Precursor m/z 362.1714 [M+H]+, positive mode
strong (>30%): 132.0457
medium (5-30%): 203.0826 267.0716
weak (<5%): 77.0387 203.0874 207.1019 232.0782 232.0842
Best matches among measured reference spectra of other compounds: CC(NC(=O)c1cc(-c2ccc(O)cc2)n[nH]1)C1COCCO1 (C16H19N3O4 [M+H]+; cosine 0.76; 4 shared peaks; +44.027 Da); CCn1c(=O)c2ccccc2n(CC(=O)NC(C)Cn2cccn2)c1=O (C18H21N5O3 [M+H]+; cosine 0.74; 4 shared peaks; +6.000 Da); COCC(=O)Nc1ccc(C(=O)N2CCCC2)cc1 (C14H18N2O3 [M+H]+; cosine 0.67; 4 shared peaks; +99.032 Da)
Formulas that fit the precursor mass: C11H23N9O3S (-0.9 ppm), C18H23N3O5 (+1.0 ppm), C18H24ClN5O (-7.8 ppm), C15H27N3O5S (-8.4 ppm), C10H24FN5O8 (+9.0 ppm); 65 CHNOPSFCl formulas within 10 ppm
Proposed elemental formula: C18H23N3O5
What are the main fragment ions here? 203.0826 C11H11N2O2+, 77.0387 C6H5+
Are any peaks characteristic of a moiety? 77.0387 = phenyl
Identify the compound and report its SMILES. CCn1c(=O)c2ccccc2n(CC(=O)NCCC(=O)OC(C)C)c1=O
So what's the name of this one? propan-2-yl 3-[2-(3-ethyl-2,4-dioxo-1,2,3,4-tetrahydroquinazolin-1-yl)acetamido]propanoate
Which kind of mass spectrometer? Bruker timsTOF Pro 2
CE: 40 eV
CCS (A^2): 189.0
